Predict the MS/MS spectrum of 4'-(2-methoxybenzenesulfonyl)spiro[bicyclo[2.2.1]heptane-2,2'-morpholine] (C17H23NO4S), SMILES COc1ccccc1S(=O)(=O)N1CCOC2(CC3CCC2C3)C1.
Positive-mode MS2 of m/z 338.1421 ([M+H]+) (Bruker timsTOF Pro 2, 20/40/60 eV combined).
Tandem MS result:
167.131 100 C10H17NO+ / 138.092 78 C8H12NO+ / 79.055 31 C6H7+ / 107.086 30 C8H11+ / 136.113 21 C9H14N+ / 166.123 20 C10H16NO+ / 338.143 18 C17H24NO4S+ / 77.039 18 C6H5+
CCS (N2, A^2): 171.5
